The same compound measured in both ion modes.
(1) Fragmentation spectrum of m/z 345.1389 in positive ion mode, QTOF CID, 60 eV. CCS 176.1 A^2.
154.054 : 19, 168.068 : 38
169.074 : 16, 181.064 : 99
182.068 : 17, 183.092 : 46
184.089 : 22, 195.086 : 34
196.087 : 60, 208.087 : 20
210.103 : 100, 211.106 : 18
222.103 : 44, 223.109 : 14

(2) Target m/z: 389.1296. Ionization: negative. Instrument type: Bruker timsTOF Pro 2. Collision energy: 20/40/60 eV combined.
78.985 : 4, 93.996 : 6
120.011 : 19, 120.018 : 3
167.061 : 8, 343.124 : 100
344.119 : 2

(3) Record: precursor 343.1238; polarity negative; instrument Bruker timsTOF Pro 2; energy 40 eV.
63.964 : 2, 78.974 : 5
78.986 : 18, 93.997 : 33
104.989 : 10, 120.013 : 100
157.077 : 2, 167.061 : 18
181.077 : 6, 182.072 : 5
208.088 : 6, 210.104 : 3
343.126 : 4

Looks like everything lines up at 344.1316 from 345.1389 as [M+H]+; 344.1314 from 389.1296 as [M+HCOO]-; 344.1311 from 343.1238 as [M-H]- neutral.
Neutral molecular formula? C17H20N4O2S. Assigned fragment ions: from the [M-H]- precursor, 208.088 C13H10N3-; 182.072 C11H8N3-; 120.013 C3H6NO2S-; 93.997 CH4NO2S-; 78.986 CH3O2S-. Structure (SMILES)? Cc1cccc2c(N3CCC(NS(C)(=O)=O)CC3)c(C#N)cnc12.
